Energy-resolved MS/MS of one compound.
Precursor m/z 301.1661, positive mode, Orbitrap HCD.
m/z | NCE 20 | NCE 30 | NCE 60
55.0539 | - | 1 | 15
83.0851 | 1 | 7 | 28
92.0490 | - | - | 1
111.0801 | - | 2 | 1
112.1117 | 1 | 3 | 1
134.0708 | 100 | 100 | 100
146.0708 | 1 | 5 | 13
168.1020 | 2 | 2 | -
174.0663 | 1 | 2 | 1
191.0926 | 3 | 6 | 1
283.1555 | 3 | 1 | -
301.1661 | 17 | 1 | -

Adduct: [M+H]+
Formula: C16H20N4O2
Smiles: C1CCCCC1C(=O)NCC(=O)Nc1nc2ccccc2[nH]1
